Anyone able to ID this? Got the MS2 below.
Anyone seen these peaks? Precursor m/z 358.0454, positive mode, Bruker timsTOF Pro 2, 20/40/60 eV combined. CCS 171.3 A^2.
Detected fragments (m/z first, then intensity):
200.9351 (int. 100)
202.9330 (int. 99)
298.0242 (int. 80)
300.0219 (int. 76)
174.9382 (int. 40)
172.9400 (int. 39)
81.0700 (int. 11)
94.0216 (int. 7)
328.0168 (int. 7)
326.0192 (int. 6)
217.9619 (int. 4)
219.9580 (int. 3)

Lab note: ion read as [M+H]+, so M = 358.0454 - 1.0073 = 357.0381 Da.
The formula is C15H17BrFNO3 (+1.5 ppm, RDBE 7).
Interpretation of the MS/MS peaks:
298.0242 C13H14BrFNO+, loss of C2H4O2
200.9351 C7H3BrFO+, loss of C8H15NO2
172.9400 C6H3BrF+, loss of C9H15NO3
94.0216 C6H3F+, loss of C9H15BrNO3
81.0700 C6H9+, loss of C9H9BrFNO3
Spectrum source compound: COC(=O)C1(NC(=O)c2cc(F)cc(Br)c2)CCCCC1, C15H17BrFNO3.
